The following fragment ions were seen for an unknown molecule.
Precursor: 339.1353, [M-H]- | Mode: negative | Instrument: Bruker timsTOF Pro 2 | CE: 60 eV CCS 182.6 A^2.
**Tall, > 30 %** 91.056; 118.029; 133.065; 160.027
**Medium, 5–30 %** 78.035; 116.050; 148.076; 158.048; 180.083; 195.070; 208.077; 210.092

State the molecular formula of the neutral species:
C19H20N2O4
Connectivity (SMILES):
Cc1cc(C(=O)O)cc(C(=O)N(C)C2CCOC2c2cccnc2)c1
